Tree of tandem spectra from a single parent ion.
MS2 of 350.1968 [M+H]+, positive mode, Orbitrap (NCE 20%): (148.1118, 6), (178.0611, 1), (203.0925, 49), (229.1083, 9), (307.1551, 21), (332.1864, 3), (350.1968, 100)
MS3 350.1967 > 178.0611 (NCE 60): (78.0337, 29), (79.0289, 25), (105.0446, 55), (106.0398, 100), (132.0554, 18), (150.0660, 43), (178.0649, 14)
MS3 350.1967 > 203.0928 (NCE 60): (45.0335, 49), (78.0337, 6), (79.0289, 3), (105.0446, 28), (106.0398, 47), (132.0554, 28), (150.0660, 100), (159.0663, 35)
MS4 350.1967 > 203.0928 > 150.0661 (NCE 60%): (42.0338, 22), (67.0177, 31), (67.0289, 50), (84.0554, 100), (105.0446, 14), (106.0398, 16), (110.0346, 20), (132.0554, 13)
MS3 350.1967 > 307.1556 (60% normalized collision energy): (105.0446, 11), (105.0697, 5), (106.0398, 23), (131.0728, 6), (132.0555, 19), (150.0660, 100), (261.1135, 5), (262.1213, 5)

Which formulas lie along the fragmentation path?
C20H24N5O+ -(C10H13N)-> C10H11N4O+ -(C3H3N)-> C7H8N3O+
C20H24N5O+ -(C2H5N)-> C18H19N4O+
FORMULA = C20H23N5O
SMILES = Cc1ccc(C)c(N2CCN(C(=O)c3cc(C)n4nccc4n3)CC2)c1
NAME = 1-(2,5-DIMETHYLPHENYL)-4-{7-METHYLPYRAZOLO[1,5-A]PYRIMIDINE-5-CARBONYL}PIPERAZINE
